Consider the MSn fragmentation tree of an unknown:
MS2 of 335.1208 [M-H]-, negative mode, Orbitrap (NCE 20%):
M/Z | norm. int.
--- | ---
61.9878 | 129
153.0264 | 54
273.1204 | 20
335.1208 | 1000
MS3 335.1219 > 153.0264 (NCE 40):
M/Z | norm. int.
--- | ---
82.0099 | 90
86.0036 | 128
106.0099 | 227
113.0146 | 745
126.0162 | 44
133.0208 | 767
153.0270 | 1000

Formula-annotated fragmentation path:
C17H17F2N2O3- -(C10H14O3)-> C7H3F2N2-
Which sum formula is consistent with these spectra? C17H18F2N2O3
In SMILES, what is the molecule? N#Cc1cc(F)c(N2CCC(C3CCC(C(=O)O)O3)CC2)c(F)c1
